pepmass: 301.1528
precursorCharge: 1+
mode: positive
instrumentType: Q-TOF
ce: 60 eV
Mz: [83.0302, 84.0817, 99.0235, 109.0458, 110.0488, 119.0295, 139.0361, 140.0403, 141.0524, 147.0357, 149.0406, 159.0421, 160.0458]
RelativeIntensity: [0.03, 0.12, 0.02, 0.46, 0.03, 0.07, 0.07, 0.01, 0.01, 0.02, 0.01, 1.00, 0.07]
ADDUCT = [M+H]+
CANDIDATE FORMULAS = C11H25ClN2O5 (+1.1 ppm), C15H19F3N2O (+1.9 ppm), C8H16F4N8 (+7.1 ppm); 30 CHNOPSFCl formulas within 10 ppm
FORMULA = C15H19F3N2O
FRAGMENTS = 159.0421 C8H6F3+; 119.0295 C8H4F+; 84.0817 C5H10N+
SMILES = C(F)(F)(F)c1cccc(CC(=O)N2CCC(CNC)C2)c1
